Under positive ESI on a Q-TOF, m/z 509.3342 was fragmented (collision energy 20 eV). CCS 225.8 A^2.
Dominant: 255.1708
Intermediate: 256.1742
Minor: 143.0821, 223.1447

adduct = [2M+H]+
formula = C13H22N2O3
fragments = 255.1708 C13H23N2O3+
smiles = O(C)CC1(CNC(=O)C2CCCC(=O)N2)CCC1
